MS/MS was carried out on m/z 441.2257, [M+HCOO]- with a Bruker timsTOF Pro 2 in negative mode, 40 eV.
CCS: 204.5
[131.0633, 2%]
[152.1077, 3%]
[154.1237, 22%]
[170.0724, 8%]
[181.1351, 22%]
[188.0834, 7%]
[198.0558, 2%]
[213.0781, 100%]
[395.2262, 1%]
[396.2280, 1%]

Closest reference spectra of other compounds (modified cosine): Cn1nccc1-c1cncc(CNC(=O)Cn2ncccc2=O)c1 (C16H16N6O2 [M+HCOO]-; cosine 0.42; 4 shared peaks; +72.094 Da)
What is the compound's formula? C21H28N6O2
Looking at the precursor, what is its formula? C22H29N6O4-
Q: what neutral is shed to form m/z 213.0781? C11H20N2O3
Suggested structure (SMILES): CCNC(=O)C1(NCc2nnc3n(C)c(=O)c4cc(C)ccc4n23)CCCCC1
